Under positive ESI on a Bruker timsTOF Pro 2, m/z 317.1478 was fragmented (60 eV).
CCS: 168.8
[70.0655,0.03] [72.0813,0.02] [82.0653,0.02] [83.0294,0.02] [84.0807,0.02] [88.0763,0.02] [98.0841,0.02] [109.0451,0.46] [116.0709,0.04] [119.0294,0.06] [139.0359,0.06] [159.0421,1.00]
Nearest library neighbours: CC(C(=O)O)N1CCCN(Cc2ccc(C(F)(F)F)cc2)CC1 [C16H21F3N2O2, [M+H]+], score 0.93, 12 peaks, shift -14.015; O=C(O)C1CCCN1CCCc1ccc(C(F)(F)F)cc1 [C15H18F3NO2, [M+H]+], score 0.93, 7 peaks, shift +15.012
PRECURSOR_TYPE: [M+H]+
What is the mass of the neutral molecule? 316.1399
Formula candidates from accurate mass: C15H19F3N2O2 (+2.1 ppm), C13H24F3O3P (-3.1 ppm), C13H24N4OS2 (+4.3 ppm), C15H22F2N2OS (-5.0 ppm), C18H16N6 (-9.9 ppm); 43 CHNOPSFCl formulas within 10 ppm
Composition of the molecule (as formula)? C15H19F3N2O2
Precursor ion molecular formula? C15H20F3N2O2+
Rings/DBs: 6
What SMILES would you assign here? C1CCN(CC(=O)O)CCN1Cc1ccc(C(F)(F)F)cc1
